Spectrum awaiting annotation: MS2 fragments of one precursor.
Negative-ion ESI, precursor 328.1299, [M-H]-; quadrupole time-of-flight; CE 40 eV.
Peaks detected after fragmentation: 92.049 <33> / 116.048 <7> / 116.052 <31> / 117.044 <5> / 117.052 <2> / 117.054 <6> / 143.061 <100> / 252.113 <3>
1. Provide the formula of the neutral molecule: C17H19N3O4
2. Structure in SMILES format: COC1CN(C(=O)c2ccn(-c3ccccc3)n2)C(C)(C(=O)O)C1
